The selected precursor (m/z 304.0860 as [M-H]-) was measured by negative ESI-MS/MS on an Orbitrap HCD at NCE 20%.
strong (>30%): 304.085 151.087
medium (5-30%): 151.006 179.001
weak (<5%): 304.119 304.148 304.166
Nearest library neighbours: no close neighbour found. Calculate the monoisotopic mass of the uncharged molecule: 305.0931. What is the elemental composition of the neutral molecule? C15H16ClN3O2. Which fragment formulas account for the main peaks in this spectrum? 179.001 C8H4ClN2O-. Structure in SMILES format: O=C(Nc1nnc(-c2ccccc2Cl)o1)C1CCCCC1.
